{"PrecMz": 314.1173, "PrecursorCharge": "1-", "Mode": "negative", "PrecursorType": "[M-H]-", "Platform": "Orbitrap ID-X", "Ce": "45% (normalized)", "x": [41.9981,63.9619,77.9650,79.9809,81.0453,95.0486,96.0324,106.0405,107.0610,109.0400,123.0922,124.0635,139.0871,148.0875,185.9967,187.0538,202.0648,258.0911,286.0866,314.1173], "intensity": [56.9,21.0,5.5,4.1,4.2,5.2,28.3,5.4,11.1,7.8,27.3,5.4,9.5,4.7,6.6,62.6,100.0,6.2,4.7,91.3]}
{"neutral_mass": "315.1253", "precursor_ion": "C13H20N3O4S-", "diagnostic_ions": "41.9981 = cyanate", "formula": "C13H21N3O4S", "groups": "amide, sulfonamide, imidazole", "smiles": "CC(C)c1nc(S(=O)(=O)NC(=O)C2OCCC2C)cn1C"}
